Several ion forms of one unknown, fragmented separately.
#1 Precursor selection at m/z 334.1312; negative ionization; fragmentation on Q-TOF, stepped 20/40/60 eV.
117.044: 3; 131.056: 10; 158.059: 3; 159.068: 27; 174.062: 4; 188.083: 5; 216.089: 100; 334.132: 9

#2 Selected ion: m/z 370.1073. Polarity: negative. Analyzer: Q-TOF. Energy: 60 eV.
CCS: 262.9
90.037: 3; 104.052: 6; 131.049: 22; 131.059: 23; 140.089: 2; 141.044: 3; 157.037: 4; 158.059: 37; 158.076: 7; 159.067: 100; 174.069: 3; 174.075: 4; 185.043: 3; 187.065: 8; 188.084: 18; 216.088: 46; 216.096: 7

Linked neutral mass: 335.1385 from 334.1312 as [M-H]-, 335.1379 from 370.1073 as [M+Cl]-
formula: C18H17N5O2
fragments: from the [M-H]- precursor, 216.089 C10H10N5O-, 159.068 C8H7N4-
smiles: O=C(Cc1ccccc1)NCC(=O)Nc1ccc(-c2nnc[nH]2)cc1
name: 2-phenyl-N-({[4-(4H-1,2,4-triazol-3-yl)phenyl]carbamoyl}methyl)acetamide
